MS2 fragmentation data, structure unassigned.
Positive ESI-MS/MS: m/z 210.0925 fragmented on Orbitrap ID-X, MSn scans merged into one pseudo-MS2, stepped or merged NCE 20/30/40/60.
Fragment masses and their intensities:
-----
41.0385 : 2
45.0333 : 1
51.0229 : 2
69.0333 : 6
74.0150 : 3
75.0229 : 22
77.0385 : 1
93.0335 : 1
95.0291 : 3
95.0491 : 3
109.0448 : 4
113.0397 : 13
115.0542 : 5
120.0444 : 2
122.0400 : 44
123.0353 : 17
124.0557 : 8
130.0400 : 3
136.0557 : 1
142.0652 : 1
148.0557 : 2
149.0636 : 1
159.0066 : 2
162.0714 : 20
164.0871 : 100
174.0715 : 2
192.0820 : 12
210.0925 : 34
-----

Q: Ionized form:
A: [M+H]+
Q: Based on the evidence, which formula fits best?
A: C11H12FNO2
Q: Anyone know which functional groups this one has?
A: carboxylic acid, aniline nitrogen, benzene ring, pyrrolidine, aryl fluoride
Q: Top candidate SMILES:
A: C1CN(c2ccccc2F)CC1C(=O)O
